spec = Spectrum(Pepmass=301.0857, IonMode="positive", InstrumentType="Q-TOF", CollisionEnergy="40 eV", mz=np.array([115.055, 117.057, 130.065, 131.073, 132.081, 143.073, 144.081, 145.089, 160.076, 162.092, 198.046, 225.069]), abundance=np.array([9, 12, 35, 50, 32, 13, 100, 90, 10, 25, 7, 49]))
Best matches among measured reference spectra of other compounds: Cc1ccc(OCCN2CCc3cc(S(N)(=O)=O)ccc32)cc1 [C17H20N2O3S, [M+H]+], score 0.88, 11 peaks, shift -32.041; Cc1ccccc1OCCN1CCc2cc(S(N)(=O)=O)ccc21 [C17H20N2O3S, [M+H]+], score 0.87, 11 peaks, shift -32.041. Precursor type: [M+H]+. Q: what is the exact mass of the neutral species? 300.0780. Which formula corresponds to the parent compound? C12H16N2O5S. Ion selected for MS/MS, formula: C12H17N2O5S+. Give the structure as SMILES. NS(=O)(=O)c1ccc2c(c1)N(CCOCC(=O)O)CC2.
